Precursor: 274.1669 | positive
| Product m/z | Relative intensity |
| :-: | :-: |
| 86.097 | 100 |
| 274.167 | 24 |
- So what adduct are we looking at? [M+H]+
- Formula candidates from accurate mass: C14H19N5O (+2.4 ppm), C14H27NS2 (+4.1 ppm), C13H23NO5 (+7.3 ppm), C11H23N5OS (-9.9 ppm); 10 CHNOPSFCl formulas within 10 ppm
- Suggest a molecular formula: C14H19N5O
- Fragment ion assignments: 86.097 C5H12N+
- In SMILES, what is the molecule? CCN(CC)CC(=O)Nc1cnn(-c2ccccn2)c1
- Instrument: Bruker timsTOF Pro 2
- Which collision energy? 20/40/60 eV combined
- Collision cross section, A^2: 168.3
